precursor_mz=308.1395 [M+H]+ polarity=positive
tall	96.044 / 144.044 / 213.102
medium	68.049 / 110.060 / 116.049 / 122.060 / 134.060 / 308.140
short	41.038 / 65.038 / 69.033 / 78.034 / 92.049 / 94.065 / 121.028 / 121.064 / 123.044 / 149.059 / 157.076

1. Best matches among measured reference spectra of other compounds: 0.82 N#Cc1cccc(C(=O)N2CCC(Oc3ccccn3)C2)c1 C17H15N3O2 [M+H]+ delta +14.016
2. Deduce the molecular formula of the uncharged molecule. C18H17N3O2
3. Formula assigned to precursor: C18H18N3O2+
4. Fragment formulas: 213.102 C13H13N2O+; 144.044 C9H6NO+; 96.044 C5H6NO+
5. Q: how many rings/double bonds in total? 12
6. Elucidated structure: O=C(c1cc2ccccn2c1)N1CCC(Oc2ccncc2)C1
7. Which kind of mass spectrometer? Orbitrap ID-X
8. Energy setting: stepped or merged NCE 20/30/60
